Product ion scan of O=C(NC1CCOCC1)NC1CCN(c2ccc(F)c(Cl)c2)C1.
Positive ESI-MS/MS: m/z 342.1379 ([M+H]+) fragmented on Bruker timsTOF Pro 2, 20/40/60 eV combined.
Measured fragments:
198.0489 100 C10H10ClFN+
215.0755 88 C10H13ClFN2+
156.0017 31 C7H4ClFN+
342.1390 27 C16H22ClFN3O2+
128.9909 13 C6H3ClF+
241.0547 13 C11H11ClFN2O+
196.0329 7 C10H8ClFN+
156.9992 6
135.0486 5 C8H6FN+
158.0176 3 C7H6ClFN+
148.0567 3 C9H7FN+
161.0641 2 C10H8FN+
162.0718 2 C10H9FN+
102.0922 2 C5H12NO+
163.0797 2 C10H10FN+
